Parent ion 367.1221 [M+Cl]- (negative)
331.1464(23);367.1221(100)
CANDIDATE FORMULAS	C13H22ClFN6O (-0.2 ppm), C13H21F5N2O2 (+1.1 ppm), C18H21FN2O3 (-2.8 ppm); 25 CHNOPSFCl formulas within 5 ppm
FORMULA	C18H21FN2O3
RDBE	9
SMILES	Cc1cc(=O)c(OCc2ccccc2F)cn1CC(=O)NC(C)C
INSTRUMENT	Orbitrap ID-X
COLLISION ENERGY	NCE 15
